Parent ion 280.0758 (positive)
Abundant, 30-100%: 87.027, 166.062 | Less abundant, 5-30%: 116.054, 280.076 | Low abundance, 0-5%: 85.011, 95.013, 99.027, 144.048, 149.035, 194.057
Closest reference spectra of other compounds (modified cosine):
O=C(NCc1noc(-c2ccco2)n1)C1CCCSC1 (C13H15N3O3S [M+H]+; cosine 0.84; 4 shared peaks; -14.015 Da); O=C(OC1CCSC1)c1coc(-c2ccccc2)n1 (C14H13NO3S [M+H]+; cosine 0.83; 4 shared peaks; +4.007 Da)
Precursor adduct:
[M+H]+
What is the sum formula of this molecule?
C12H13N3O3S
Give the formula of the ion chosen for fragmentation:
C12H14N3O3S+
Main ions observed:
166.062 C7H8N3O2+, 144.048 C6H10NOS+, 116.054 C5H10NS+, 99.027 C5H7S+, 87.027 C4H7S+, 85.011 C4H5S+
Unsaturation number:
8
Proposed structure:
O=C(NCc1noc(-c2ccco2)n1)C1CCCS1
MS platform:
Bruker timsTOF Pro 2
CE:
20/40/60 eV combined
CCS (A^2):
161.5
